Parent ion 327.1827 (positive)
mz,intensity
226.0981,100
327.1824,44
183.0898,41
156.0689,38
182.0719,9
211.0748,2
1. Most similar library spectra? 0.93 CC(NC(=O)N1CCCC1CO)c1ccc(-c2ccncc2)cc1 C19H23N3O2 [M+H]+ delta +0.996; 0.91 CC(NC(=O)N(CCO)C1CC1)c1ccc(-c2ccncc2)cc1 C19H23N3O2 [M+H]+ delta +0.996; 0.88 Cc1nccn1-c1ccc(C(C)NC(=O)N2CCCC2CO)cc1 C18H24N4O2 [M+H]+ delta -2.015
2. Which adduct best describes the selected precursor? [M+H]+
3. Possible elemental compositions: C18H22N4O2 (+3.5 ppm), C10H27ClN8S (-4.2 ppm), C17H26O6 (+7.6 ppm); 31 CHNOPSFCl formulas within 10 ppm
4. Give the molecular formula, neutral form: C18H22N4O2
5. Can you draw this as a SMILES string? CC(NC(=O)N1CCOCC1C)c1ccc(-c2cncnc2)cc1
6. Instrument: Bruker timsTOF Pro 2
7. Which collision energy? stepped 20/40/60 eV
8. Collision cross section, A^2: 195.9
